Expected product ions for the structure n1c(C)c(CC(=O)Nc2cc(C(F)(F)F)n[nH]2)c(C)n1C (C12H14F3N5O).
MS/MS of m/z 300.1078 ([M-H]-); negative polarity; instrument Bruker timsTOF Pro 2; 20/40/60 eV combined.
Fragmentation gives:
high (above 30% of base peak): 300.107 [C12H13F3N5O-], 150.028 [C4H3F3N3-] | mid (5-30%): 176.007 [C5HF3N3O-], 102.016 [C4H2F2N-], 82.010 | low (below 5%): 130.021 [C4H2F2N3-], 81.002
CCS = 177.5
